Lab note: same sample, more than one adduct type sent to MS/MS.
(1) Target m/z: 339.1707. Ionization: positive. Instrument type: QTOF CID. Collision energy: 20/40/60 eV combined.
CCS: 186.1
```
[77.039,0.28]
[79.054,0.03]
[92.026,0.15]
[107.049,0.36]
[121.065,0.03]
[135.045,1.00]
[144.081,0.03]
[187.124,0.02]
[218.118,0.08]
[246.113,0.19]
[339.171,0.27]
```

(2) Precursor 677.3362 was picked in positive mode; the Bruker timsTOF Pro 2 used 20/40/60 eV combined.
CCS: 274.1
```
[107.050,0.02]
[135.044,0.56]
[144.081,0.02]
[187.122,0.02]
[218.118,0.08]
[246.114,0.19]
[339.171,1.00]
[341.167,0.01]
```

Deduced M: 338.1634 from 339.1707 as [M+H]+, 338.1645 from 677.3362 as [2M+H]+.
1. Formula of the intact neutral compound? C20H22N2O3
2. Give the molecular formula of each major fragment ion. from the [2M+H]+ precursor, 339.171 C20H23N2O3+; 246.114 C14H16NO3+; 218.118 C13H16NO2+; 135.044 C8H7O2+
3. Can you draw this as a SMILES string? COc1cccc(C(=O)N2CCC(C(=O)Nc3ccccc3)CC2)c1
